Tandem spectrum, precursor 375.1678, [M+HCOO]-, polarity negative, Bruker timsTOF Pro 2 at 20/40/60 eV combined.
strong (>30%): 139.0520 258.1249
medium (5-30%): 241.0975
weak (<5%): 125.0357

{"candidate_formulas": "C17H22N4O3 (+1.2 ppm), C12H25F3N4OS (-1.6 ppm), C12H23ClN8O (+3.8 ppm), C12H20F2N8O (-9.7 ppm), C9H23FN6O6 (+10.0 ppm); 40 CHNOPSFCl formulas within 10 ppm", "formula": "C17H22N4O3", "smiles": "Cc1cccc(N(CCC(N)=O)Cc2cc(=O)n(C)c(=O)n2C)c1"}
